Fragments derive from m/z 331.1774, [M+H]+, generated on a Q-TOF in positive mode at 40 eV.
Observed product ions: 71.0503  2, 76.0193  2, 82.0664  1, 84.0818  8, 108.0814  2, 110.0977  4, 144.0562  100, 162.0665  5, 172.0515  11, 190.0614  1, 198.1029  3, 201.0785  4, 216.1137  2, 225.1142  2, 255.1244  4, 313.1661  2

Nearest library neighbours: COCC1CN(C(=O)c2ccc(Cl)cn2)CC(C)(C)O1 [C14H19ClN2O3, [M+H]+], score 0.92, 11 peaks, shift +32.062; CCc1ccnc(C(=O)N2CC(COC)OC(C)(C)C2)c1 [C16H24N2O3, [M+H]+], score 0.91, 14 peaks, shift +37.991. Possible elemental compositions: C17H22N4O3 (+2.8 ppm), C9H26N6O5S (+4.8 ppm), C22H22N2O (-9.4 ppm); 37 CHNOPSFCl formulas within 10 ppm. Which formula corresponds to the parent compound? C17H22N4O3. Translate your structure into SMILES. COCC1CN(C(=O)c2cc(-n3cccn3)ccn2)CC(C)(C)O1.
